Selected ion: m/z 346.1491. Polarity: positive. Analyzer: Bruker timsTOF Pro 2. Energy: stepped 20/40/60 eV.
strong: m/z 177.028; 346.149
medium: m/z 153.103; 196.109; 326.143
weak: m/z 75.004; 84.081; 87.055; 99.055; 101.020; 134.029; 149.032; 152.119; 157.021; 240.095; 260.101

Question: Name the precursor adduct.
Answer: [M+H]+
Question: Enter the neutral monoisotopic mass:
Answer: 345.1413
Question: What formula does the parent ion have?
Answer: C14H19F3N5O2+
Question: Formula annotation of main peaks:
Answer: 326.143 C14H18F2N5O2+; 260.101 C11H13F3N3O+; 196.109 C9H14N3O2+; 177.028 C6H4F3N2O+; 99.055 C4H7N2O+
Question: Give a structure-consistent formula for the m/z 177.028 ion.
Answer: C6H4F3N2O+
Question: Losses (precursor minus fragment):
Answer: FH (hydrogen fluoride) to 326.143
Question: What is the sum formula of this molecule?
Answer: C14H18F3N5O2
Question: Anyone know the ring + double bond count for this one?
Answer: 7
Question: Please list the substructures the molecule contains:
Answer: amide; urea; piperidine; pyrazole; trifluoromethyl
Question: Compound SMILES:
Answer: Cn1cc(C(=O)N2CCCC(N3CCNC3=O)C2)c(C(F)(F)F)n1
Question: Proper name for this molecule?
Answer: 1-{1-[1-methyl-3-(trifluoromethyl)-1H-pyrazole-4-carbonyl]piperidin-3-yl}imidazolidin-2-one
